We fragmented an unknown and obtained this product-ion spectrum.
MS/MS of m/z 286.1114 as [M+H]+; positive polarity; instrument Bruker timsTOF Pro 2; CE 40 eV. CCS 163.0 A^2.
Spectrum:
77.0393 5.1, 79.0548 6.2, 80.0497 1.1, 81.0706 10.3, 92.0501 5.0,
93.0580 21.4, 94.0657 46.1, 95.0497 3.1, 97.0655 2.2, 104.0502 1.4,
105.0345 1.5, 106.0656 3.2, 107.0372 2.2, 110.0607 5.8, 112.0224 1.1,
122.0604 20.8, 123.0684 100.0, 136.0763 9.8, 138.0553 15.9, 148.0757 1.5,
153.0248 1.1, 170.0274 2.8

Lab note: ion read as [M+H]+, so M = 286.1114 - 1.0073 = 285.1041 Da.
Taking C13H19NO4S from the 26 candidates at 10 ppm (+2.3 ppm error, RDBE 5).
Peak-by-peak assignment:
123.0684 C7H9NO+, loss of C6H11O3S
122.0604 C7H8NO+, loss of C6H12O3S
110.0607 C6H8NO+, loss of C7H12O3S
94.0657 C6H8N+, loss of C7H12O4S
93.0580 C6H7N+, loss of C7H13O4S
81.0706 C6H9+, loss of C7H11NO4S
79.0548 C6H7+, loss of C7H13NO4S
Cleavage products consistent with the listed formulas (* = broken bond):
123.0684 *Nc1cccc(OC)c1
122.0604 *Nc1cccc(OC)c1
110.0607 *Nc1cccc(O*)c1
94.0657 *Nc1cccc(*)c1
Identification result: N-(3-methoxyphenyl)-1-(oxan-2-yl)methanesulfonamide (C13H19NO4S) with SMILES COc1cccc(NS(=O)(=O)CC2CCCCO2)c1.
